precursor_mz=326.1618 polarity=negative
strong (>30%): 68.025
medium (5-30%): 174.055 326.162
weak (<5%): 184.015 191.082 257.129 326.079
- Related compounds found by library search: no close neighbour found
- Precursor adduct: [M-H]-
- Which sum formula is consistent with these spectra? C17H21N5O2
- Elemental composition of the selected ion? C17H20N5O2-
- Structure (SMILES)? Cc1ccccc1C(=O)NCC(=O)N1CCCC(n2cncn2)C1
- Instrument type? Orbitrap ID-X
- Energy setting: stepped or merged NCE 20/30/60
